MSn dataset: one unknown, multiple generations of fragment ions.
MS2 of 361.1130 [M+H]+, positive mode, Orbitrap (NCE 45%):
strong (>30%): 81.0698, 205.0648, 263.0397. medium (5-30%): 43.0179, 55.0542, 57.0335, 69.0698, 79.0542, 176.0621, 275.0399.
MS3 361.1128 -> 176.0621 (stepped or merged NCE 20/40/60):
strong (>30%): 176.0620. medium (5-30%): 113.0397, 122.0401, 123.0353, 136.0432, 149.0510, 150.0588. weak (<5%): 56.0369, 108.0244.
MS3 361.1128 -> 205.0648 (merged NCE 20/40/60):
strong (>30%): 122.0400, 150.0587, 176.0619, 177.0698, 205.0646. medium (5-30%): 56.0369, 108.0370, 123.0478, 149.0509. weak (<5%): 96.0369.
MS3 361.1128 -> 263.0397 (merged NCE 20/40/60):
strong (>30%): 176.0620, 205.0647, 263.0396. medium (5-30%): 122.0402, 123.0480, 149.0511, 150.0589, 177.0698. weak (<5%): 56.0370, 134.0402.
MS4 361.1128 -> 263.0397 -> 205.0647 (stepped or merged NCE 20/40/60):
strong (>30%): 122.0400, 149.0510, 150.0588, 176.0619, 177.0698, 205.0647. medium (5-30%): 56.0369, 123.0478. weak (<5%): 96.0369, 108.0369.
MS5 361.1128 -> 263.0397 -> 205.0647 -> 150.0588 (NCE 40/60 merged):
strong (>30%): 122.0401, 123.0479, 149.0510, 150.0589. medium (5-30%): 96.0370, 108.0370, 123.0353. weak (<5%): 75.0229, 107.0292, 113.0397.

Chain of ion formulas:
C17H18FN4O2S+ -(C6H10O)-> C11H8FN4OS+
1. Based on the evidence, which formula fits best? C17H17FN4O2S
2. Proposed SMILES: O=c1c2nnc(SCC3CCCOC3)n2ccn1-c1ccc(F)cc1
